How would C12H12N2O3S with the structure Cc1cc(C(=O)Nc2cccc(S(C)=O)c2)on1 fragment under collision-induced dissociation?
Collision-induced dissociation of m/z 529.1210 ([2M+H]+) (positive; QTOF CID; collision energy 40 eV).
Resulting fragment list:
strong (>30%): 265.0639
Ion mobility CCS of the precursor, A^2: 216.7
